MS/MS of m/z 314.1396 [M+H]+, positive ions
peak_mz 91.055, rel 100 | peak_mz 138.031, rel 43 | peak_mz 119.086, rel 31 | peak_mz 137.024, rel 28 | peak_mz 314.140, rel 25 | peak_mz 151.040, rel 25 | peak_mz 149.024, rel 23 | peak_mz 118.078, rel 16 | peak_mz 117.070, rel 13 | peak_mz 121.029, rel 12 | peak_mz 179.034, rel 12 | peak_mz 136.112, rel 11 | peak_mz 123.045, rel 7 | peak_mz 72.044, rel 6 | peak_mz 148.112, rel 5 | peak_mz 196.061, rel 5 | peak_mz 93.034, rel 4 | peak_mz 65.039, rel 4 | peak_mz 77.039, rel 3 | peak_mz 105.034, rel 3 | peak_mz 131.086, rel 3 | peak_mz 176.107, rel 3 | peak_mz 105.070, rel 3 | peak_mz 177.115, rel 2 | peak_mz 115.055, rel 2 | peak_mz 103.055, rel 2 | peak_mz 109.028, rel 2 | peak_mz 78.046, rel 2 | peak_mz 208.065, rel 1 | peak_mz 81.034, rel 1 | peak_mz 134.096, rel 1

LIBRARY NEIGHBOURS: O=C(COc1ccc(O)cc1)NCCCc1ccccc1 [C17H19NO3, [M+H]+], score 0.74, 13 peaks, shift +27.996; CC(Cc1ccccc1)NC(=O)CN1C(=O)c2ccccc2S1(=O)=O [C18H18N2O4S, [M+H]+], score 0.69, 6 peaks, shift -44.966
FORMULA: C18H19NO4
SMILES: C(C)(CNC(=O)COc1ccc2c(c1)OCO2)c1ccccc1
INSTRUMENT: Bruker timsTOF Pro 2
COLLISION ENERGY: 20/40/60 eV combined
CCS: 176.9
